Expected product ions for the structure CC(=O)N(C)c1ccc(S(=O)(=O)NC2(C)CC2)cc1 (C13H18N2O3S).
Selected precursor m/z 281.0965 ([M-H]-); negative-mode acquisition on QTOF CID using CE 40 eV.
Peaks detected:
148.0768:100 "C9H10NO-"
212.0396:23 "C9H10NO3S-"
147.0695:13 "C9H9NO-"
187.0868:7
173.0711:5
106.0662:3 "C7H8N-"
132.0475:2
63.9633:2 "O2S-"
160.0752:2
CCS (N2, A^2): 167.6
